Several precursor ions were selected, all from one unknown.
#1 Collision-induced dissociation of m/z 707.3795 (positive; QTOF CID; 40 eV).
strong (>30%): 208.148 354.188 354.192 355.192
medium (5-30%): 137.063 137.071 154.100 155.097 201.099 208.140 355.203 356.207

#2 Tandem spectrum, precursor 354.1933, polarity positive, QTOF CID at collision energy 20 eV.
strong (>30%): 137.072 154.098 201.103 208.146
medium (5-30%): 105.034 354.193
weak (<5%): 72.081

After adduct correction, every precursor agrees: 353.1861 from 707.3795 as [2M+H]+; 353.1860 from 354.1933 as [M+H]+.
- Deduce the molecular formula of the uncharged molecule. C19H23N5O2
- What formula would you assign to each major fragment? from the [M+H]+ precursor, 105.034 C7H5O+; 72.081 C4H10N+
- Elucidated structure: CC(CC)(NC(=O)c1ccccc1)c1noc(-c2cc(C(C)C)[nH]n2)n1
